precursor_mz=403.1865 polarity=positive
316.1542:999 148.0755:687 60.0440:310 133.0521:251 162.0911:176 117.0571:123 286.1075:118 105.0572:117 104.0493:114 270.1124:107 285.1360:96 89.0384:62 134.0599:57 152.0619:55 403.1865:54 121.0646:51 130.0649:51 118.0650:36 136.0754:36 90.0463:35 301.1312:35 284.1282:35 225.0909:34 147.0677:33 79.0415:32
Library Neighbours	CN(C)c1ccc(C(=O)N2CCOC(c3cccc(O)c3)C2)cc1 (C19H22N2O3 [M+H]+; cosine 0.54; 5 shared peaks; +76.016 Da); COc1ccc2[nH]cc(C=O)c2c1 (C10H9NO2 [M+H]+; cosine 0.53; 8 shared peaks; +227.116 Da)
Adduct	[M+H]+
Candidate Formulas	C21H26N2O6 (+0.3 ppm), C14H32ClFN6S2 (-2.5 ppm), C14H23FN8O5 (+4.2 ppm), C11H27FN8O5S (-4.2 ppm), C16H27ClF4N4O (-4.3 ppm); 56 CHNOPSFCl formulas within 5 ppm
Formula	C21H26N2O6
Class	Phenylpropanoids and polyketides > Stilbenes
Smiles	COc1ccc(C=Cc2cc(OC)c(OC)c(OC)c2)cc1NC(=O)C(N)CO
Name	Ombrabulin
Instrument	Orbitrap ID-X, MSn scans merged into one pseudo-MS2
Collision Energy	merged NCE 20/30/40/60
